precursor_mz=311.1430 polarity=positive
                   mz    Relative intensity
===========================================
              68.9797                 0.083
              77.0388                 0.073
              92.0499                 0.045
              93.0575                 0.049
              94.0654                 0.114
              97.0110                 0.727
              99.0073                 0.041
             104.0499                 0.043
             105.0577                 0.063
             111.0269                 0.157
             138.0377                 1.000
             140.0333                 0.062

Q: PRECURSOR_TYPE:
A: [M+H]+
Q: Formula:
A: C15H22N2O3S
Q: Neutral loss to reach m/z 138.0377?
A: C8H15NO3
Q: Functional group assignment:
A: ester; methoxy; tertiary amine; thiazole
Q: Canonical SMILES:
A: N(CC(=O)OC)(Cc1nc2c(s1)CCC2)C1CCOCC1
Q: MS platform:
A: Bruker timsTOF Pro 2
Q: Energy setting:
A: 60 eV
Q: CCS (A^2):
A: 173.5
